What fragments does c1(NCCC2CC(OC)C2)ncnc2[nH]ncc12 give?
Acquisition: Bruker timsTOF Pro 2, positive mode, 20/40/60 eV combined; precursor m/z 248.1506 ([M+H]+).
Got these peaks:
strong (>30%): 148.0623 248.1508
medium (5-30%): 79.0542 81.0698 119.0355 136.0621 190.1085 216.1246
CCS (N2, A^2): 155.9
